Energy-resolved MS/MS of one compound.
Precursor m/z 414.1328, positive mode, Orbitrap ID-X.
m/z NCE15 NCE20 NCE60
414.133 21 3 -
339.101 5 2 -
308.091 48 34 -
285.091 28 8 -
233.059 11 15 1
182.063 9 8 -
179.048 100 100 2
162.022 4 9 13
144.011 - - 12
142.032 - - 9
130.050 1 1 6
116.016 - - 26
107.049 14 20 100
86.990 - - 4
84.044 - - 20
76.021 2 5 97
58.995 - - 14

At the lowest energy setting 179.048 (C5H11N2O3S+) is the base peak; at the highest, 107.049 (C7H7O+) is.
{"adduct": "[M+H]+", "formula": "C17H23N3O7S", "class": "Organic acids and derivatives / Carboxylic acids and derivatives", "smiles": "NC(CCC(=O)NC(CSCc1ccc(O)cc1)C(=O)NCC(=O)O)C(=O)O", "name": "S-(4-Hydroxybenzyl)glutathione", "reported_from": "Gastrodia elata"}
